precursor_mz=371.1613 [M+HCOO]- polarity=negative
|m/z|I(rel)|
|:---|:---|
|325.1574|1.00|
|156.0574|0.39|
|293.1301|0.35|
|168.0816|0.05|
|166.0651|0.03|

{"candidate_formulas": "C19H22N2O3 (+0.2 ppm), C9H20F2N8O3 (+1.4 ppm), C17H19FN6 (-7.4 ppm), C15H28ClFO4 (-8.9 ppm); 41 CHNOPSFCl formulas within 10 ppm", "formula": "C19H22N2O3", "fragments": "325.1574 C19H21N2O3-, 293.1301 C18H17N2O2-, 156.0574 C11H8O-", "neutral_losses": "CH2O2 (formic acid from the adduct) to 325.1574", "rdbe": "10", "smiles": "COc1ccc2ccccc2c1CCNC(=O)C1CCC(=O)N1C", "instrument": "Bruker timsTOF Pro 2", "collision_energy": "stepped 20/40/60 eV", "ccs": "189.8"}
